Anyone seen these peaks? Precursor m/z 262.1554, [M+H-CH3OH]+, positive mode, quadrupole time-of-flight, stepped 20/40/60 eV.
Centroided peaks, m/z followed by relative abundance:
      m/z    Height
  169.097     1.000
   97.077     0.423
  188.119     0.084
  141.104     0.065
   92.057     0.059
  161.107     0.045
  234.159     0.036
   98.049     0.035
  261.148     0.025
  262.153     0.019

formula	C15H23N3O3
smiles	COC(OC)C(=O)N1CCN(CCc2ccncc2)CC1
